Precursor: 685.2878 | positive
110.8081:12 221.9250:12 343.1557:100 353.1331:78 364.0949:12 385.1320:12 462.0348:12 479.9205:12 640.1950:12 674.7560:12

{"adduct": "[2M+H]+", "formula": "C14H17F3N6O", "precursor_ion": "C28H35F6N12O2+", "instrument": "Bruker timsTOF Pro 2", "collision_energy": "20 eV", "ccs": "235.9"}
